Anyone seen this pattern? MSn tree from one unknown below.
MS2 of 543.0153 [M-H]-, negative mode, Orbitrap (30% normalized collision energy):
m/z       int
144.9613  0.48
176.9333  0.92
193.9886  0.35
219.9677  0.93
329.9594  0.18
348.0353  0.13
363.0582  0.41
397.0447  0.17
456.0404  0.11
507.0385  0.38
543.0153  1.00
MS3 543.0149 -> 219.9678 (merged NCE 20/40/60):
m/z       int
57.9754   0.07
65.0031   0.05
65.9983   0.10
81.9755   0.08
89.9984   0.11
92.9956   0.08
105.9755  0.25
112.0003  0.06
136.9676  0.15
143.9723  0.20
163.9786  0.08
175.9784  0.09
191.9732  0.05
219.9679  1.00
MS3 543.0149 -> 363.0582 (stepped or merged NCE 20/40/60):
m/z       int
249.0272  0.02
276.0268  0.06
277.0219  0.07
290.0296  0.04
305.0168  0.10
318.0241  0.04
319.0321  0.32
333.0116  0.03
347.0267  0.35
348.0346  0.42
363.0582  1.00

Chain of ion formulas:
C23H16Cl2F3N2O4S- -(C16H15Cl2NO2)-> C7HF3NO2S-
FORMULA: C23H17Cl2F3N2O4S
SMILES: c1c2c(cc(OC)c1OC)CN(C(=O)c1c(Sc3c(Cl)cccc3Cl)cc(C(F)(F)F)[nH]c1=O)C2
